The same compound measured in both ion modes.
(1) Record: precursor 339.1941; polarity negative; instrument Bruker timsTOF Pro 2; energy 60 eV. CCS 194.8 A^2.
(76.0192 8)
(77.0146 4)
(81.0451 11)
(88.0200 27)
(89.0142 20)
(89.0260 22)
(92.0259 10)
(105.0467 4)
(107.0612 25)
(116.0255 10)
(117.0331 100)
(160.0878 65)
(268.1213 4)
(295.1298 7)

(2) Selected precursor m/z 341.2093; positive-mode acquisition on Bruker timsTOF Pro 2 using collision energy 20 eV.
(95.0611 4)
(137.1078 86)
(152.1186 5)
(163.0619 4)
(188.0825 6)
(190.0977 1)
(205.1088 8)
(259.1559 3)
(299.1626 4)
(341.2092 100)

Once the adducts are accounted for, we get 340.2014 from 339.1941 as [M-H]-, 340.2020 from 341.2093 as [M+H]+.
- Formula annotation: C18H24N6O
- Assign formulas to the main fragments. from the [M+H]+ precursor, 205.1088 C10H13N4O+, 188.0825 C10H10N3O+, 163.0619 C7H7N4O+, 152.1186 C8H14N3+, 137.1078 C8H13N2+
- State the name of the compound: N-[2-methyl-1-(1-methyl-1H-pyrazol-4-yl)propyl]-1-(propan-2-yl)-1H-pyrazolo[3,4-b]pyridine-5-carboxamide
- SMILES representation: CC(C)C(NC(=O)c1cnc2c(cnn2C(C)C)c1)c1cnn(C)c1
